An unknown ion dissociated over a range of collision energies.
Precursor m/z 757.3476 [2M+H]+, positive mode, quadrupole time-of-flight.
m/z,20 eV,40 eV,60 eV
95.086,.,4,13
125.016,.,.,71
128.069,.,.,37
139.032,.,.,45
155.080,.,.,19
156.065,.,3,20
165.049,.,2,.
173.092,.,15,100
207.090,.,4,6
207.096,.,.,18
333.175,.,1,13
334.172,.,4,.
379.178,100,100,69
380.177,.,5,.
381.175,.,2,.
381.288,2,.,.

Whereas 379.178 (C20H28ClN2O3+) is the most intense fragment under gentle conditions, 173.092 (C7H13N2O3+) prevails under harsh ones.
Q: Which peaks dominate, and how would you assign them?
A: 379.178 C20H28ClN2O3+, 173.092 C7H13N2O3+, 156.065 C7H10NO3+, 155.080 C7H11N2O2+, 139.032 C8H8Cl+, 128.069 C6H10NO2+, 125.016 C7H6Cl+, 95.086 C7H11+
Q: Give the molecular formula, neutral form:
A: C20H27ClN2O3
Q: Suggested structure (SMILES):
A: O=C(NC(c1cccc(Cl)c1)C1CCCCC1)C1CCC(C(=O)O)NC1
